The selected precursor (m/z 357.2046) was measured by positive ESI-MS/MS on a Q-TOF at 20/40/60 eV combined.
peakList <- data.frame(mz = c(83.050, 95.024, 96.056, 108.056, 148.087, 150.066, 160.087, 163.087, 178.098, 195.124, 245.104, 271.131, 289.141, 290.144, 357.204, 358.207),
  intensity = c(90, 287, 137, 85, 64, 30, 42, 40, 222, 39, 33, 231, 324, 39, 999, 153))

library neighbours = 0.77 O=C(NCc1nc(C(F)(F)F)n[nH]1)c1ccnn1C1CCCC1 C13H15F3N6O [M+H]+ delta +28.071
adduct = [M+H]+
neutral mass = 356.1961
formula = C18H24N6O2
smiles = O=C(NC1CCOCC1Nc1ccncn1)c1ccnn1C1CCCC1
